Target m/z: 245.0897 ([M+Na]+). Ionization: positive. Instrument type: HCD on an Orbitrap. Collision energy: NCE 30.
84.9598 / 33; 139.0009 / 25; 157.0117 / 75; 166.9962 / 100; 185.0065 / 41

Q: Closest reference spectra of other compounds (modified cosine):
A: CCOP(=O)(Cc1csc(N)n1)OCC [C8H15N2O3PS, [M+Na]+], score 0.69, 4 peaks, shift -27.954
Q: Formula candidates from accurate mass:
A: C11H14N2O3 (+0.2 ppm), C9H16F2N2S (+1.1 ppm), C6H15ClN6O (+4.0 ppm), C8H15FN2O4 (-5.0 ppm)
Q: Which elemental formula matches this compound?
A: C11H14N2O3
Q: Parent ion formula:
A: C11H14N2NaO3+
Q: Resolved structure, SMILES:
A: CC(C)NC(=O)Nc1cccc(C(=O)O)c1
Q: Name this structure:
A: 3-{[(propan-2-yl)carbamoyl]amino}benzoic acid
